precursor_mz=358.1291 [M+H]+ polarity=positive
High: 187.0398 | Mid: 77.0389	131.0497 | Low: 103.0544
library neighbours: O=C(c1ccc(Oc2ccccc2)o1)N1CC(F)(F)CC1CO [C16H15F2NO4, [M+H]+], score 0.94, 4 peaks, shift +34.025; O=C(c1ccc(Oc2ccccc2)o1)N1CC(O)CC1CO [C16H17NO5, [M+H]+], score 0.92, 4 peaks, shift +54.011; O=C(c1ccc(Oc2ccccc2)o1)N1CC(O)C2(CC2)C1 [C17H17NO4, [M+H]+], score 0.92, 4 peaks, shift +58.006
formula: C19H19NO6
precursor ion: C19H20NO6+
diagnostic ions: 77.0389 = phenyl
groups: carboxylic acid, amide, benzene ring, pyrrolidine, furan
smiles: O=C(c1ccc(Oc2ccccc2)o1)N1CC2COCCC2(C(=O)O)C1
instrument: Bruker timsTOF Pro 2
collision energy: 40 eV
ccs: 186.6
